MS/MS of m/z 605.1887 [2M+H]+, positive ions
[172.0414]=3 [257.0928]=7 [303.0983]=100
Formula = C15H14N2O5
Name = 4-(2-hydroxyquinoline-4-carbonyl)morpholine-2-carboxylic acid
Smiles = O=C(O)C1CN(C(=O)c2cc(O)nc3ccccc23)CCO1
Instrument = Bruker timsTOF Pro 2
Collision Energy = 40 eV
Ccs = 228.2
